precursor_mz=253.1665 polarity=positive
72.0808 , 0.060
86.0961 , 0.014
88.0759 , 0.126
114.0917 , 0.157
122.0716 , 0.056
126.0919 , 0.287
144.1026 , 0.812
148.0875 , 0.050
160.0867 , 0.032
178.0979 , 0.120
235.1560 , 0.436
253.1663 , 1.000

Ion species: [M+H]+
Which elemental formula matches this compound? C12H20N4O2
What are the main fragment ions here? 235.1560 C12H19N4O+, 144.1026 C7H14NO2+, 126.0919 C7H12NO+
Neutral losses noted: H2O (water) to 235.1560
Can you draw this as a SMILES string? Cc1ccnc(NCC2(CO)COCCN2C)n1
Annotated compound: (4-methyl-3-{[(4-methylpyrimidin-2-yl)amino]methyl}morpholin-3-yl)methanol
Which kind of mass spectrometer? Bruker timsTOF Pro 2
Which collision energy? 20 eV
CCS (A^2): 153.9
